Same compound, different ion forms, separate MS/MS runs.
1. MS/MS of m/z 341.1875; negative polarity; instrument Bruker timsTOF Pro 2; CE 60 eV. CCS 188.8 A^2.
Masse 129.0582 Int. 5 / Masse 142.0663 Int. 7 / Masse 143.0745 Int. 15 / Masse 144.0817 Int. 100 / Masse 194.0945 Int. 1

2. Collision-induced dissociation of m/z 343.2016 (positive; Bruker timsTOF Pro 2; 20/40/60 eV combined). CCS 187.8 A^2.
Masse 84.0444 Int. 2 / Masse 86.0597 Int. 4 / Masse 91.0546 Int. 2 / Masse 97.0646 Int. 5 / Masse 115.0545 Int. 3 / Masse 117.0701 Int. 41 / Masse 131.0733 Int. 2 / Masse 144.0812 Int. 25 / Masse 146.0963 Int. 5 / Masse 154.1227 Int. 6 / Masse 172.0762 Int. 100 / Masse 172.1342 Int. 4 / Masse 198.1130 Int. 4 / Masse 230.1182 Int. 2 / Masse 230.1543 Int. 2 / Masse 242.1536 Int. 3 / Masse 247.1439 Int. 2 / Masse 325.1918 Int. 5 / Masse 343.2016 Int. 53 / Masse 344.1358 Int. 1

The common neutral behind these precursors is 342.1948 from 341.1875 as [M-H]-; 342.1943 from 343.2016 as [M+H]+.
Formula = C20H26N2O3
Fragments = from the [M-H]- precursor, 144.0817 C10H10N-, 143.0745 C10H9N-, 142.0663 C10H8N-, 129.0582 C9H7N-
Smiles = Cc1ccc2[nH]c(C(=O)N3CC(C)OC4(CCOCC4)C3)cc2c1C
